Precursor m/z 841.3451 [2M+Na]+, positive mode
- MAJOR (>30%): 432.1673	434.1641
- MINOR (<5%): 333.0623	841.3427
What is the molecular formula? C20H28ClN3O4. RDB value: 8. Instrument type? Bruker timsTOF Pro 2. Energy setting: 20/40/60 eV combined. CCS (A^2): 286.8.
